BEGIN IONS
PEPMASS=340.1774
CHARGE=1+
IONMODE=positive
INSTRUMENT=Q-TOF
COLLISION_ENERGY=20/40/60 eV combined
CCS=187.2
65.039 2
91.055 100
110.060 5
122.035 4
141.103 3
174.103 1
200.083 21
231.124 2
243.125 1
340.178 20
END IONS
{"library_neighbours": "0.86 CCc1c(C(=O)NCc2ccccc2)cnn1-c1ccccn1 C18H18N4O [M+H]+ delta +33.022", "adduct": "[M+H]+", "formula": "C18H21N5O2", "fragments": "200.083 C11H10N3O+; 141.103 C7H13N2O+; 122.035 C5H4N3O+; 110.060 C6H8NO+; 91.055 C7H7+", "smiles": "Cc1noc(C)c1CN(C)C(=O)Nc1cnn(Cc2ccccc2)c1"}
